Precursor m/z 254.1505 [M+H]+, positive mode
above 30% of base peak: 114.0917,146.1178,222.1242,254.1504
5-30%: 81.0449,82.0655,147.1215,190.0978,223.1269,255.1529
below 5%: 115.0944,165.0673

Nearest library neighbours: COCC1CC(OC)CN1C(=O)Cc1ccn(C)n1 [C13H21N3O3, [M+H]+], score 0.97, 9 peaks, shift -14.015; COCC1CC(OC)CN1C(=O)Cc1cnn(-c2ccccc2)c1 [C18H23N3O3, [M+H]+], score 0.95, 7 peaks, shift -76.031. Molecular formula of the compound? C12H19N3O3. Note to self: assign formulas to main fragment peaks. 222.1242 C11H16N3O2+; 190.0978 C10H12N3O+; 165.0673 C8H9N2O2+; 146.1178 C7H16NO2+; 114.0917 C6H12NO+; 82.0655 C5H8N+; 81.0449 C4H5N2+. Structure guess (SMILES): COCC1CC(OC)CN1C(=O)Cc1ccn[nH]1. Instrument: Bruker timsTOF Pro 2. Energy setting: 20 eV. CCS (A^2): 154.0.
